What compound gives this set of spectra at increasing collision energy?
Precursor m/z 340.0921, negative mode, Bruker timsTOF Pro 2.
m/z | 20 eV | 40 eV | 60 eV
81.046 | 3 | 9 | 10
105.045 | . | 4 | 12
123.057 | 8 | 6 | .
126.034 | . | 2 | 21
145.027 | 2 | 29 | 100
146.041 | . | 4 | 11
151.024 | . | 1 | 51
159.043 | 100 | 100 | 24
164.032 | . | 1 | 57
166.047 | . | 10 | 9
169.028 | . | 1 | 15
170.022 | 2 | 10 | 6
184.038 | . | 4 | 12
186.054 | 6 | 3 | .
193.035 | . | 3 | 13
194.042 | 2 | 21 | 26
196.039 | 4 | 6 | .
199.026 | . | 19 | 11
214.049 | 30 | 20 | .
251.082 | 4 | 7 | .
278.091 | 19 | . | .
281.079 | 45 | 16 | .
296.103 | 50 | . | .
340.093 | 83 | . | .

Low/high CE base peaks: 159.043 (C8H6F3-) / 145.027 (C7H4F3-).
Anyone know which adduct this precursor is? [M-H]-. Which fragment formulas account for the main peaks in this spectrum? 296.103 C14H13F3N3O-, 278.091 C14H11F3N3-, 214.049 C10H7F3NO-, 199.026 C9H4F3NO-, 194.042 C10H6F2NO-, 184.038 C9H5F3N-, 169.028 C9H4F3-, 166.047 C9H6F2N-. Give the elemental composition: C15H14F3N3O3. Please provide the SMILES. Cn1nccc1C(=O)N(CC(=O)O)Cc1ccc(C(F)(F)F)cc1.
